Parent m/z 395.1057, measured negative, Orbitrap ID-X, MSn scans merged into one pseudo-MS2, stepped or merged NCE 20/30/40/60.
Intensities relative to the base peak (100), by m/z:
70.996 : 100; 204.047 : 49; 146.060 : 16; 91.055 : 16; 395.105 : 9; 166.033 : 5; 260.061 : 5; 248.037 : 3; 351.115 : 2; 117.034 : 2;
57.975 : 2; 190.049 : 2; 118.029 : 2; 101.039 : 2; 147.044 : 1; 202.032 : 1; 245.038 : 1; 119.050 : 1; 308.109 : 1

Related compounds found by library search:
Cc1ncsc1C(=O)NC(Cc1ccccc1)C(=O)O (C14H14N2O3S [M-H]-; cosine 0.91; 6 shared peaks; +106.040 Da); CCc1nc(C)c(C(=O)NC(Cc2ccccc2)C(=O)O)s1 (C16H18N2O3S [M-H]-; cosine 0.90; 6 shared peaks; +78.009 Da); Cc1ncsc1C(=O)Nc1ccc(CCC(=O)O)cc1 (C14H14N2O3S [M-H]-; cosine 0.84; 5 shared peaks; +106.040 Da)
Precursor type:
[M-H]-
Provide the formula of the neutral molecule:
C21H20N2O4S
Label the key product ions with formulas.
260.061 C13H12N2O2S-, 204.047 C11H10NOS-, 146.060 C9H8NO-, 91.055 C7H7-
Which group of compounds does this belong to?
Carboxylic acids and derivatives / Amino acids, peptides, and analogues
Detected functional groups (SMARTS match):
carboxylic acid; amide; methoxy; benzene ring; thiazole
Elucidated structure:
C(=O)(O)C(Cc1ccccc1)NC(=O)c1sc(-c2cccc(OC)c2)nc1C
Give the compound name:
EiM08-12838
